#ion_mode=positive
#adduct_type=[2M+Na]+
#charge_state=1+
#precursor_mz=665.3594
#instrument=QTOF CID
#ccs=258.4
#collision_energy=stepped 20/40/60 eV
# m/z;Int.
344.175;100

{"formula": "C17H24FN3O2", "fragments": "344.175 C17H24FN3NaO2+"}
